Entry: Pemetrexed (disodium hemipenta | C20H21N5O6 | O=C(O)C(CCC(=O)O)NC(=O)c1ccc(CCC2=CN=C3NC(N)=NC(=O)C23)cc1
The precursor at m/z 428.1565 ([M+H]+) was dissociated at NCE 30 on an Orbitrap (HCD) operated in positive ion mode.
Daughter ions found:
strong (>30%): 163.061 299.114
medium (5-30%): 119.049
weak (<5%): 281.104
